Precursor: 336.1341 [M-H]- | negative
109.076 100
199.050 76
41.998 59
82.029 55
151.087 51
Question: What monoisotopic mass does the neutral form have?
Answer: 337.1426
Question: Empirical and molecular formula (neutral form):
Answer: C19H19N3O3
Question: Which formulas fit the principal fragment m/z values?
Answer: 199.050 C11H7N2O2-, 151.087 C8H11N2O-, 109.076 C6H9N2-, 82.029 C4H4NO-, 41.998 CNO-
Question: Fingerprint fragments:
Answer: 41.998 = cyanate
Question: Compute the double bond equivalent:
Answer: 12
Question: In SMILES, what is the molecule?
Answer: CCC(=NNC(=O)c1c(-c2ccccc2)noc1C)c1ccc(C)o1
Question: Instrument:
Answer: Orbitrap ID-X
Question: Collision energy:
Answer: NCE 60%
